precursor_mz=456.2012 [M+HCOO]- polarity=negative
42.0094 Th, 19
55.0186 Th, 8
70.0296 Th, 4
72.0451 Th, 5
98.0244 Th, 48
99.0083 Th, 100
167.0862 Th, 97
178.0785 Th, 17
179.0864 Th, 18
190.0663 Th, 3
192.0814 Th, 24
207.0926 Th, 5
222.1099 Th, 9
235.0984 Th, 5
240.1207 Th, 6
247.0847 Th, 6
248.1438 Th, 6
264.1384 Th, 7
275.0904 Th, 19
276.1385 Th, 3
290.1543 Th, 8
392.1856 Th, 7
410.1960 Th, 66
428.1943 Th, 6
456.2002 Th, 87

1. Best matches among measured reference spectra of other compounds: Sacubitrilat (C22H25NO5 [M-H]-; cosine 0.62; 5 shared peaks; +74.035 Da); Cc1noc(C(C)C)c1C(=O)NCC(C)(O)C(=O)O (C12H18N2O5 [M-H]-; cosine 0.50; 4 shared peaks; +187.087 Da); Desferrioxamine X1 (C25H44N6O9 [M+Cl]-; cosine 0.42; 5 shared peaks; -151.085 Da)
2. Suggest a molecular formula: C24H29NO5
3. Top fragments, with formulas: 410.1960 C24H28NO5-; 167.0862 C13H11-; 99.0083 C4H3O3-
4. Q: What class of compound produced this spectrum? Benzenoids > Benzene and substituted derivatives > Biphenyls and derivatives
5. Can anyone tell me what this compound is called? Sacubitril
6. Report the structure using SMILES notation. CCOC(=O)C(C)CC(Cc1ccc(-c2ccccc2)cc1)NC(=O)CCC(=O)O
7. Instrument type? Orbitrap ID-X
8. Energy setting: stepped or merged NCE 20/45/60
